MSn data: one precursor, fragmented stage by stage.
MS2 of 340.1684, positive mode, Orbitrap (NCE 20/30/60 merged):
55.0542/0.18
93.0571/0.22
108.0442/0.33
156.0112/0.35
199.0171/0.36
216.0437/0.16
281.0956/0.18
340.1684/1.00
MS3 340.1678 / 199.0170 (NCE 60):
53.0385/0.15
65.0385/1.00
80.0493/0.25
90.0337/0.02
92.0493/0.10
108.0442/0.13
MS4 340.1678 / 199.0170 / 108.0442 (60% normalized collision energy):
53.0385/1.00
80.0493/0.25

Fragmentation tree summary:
C16H26N3O3S+, minus C9H19N gives C7H7N2O3S+, minus CHNO2S gives C6H6NO+
Adduct: [M+H]+
Formula: C16H25N3O3S
Smiles: CC(C)NS(=O)(=O)c1ccc(NC(=O)NC2CCCCC2)cc1
